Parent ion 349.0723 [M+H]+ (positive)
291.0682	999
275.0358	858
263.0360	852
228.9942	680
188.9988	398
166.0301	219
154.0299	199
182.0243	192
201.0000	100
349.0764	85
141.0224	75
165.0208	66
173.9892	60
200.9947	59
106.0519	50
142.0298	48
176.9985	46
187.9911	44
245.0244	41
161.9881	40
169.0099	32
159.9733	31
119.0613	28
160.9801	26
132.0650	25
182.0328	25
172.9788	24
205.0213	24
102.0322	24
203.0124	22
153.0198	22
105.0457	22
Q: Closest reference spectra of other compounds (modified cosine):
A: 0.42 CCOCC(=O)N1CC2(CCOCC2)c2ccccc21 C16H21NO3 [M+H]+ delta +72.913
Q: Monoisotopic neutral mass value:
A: 348.0644
Q: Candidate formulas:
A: C10H13FN6O5S (-0.6 ppm), C14H18Cl2N2O4 (+1.9 ppm), C10H19ClF2N4OS2 (-1.9 ppm), C12H23Cl2FN2S2 (-3.9 ppm), C13H14F6O2S (+9.1 ppm); 122 CHNOPSFCl formulas within 10 ppm
Q: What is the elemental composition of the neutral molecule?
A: C14H18Cl2N2O4
Q: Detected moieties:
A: amide, benzene ring, aryl chloride
Q: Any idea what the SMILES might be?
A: CCOCC(=O)Nc1cc(Cl)c(NC(=O)COCC)c(Cl)c1
Q: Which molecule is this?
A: N-[2,6-dichloro-4-(2-ethoxyacetamido)phenyl]-2-ethoxyacetamide
Q: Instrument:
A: Bruker timsTOF Pro 2
Q: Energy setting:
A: 20/40/60 eV combined
Q: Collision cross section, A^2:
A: 184.5
